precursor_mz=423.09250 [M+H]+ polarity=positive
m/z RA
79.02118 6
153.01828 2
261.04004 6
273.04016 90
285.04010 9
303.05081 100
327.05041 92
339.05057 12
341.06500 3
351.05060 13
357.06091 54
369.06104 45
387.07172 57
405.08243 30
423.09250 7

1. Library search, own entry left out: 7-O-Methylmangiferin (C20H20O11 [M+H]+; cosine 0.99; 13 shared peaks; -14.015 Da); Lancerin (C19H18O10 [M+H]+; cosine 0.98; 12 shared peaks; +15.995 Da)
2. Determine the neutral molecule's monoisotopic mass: 422.0849
3. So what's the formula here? C19H18O11
4. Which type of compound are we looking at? 1-benzopyrans
5. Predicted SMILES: O=c1c2cc(O)c(O)cc2oc2cc(O)c(C3OC(CO)C(O)C(O)C3O)c(O)c12
6. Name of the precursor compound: Mangiferin
7. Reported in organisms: Mangifera indica, Salacia reticulata, Hypericum sampsonii, Hypericum perforatum and others
8. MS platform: Orbitrap ID-X
9. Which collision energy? NCE 20
